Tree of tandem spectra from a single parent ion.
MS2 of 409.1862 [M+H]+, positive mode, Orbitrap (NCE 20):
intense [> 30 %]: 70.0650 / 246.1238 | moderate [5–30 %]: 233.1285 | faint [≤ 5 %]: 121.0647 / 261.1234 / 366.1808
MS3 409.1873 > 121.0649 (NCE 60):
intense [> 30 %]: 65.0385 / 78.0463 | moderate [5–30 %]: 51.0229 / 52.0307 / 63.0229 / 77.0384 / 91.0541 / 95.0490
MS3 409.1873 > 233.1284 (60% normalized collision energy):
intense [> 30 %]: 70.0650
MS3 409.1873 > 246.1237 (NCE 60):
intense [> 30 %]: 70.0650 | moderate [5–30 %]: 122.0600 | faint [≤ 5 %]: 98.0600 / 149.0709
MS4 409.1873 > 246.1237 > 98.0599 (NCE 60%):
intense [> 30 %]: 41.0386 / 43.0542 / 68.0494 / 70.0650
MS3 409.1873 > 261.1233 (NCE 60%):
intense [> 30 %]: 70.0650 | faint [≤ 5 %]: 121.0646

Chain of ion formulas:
C22H25N4O4+ -(C14H16N4O3)-> C8H9O+
C22H25N4O4+ -(C9H8N2O2)-> C13H17N2O2+
C22H25N4O4+ -(C9H9NO2)-> C13H16N3O2+ -(C8H8N2O)-> C5H8NO+
{"formula": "C22H24N4O4", "smiles": "COc1ccc(-c2noc(C3CCCN3C(=O)NCc3cccc(OC)c3)n2)cc1", "name": "2-[3-(4-METHOXYPHENYL)-1,2,4-OXADIAZOL-5-YL]-N-[(3-METHOXYPHENYL)METHYL]PYRROLIDINE-1-CARBOXAMIDE"}
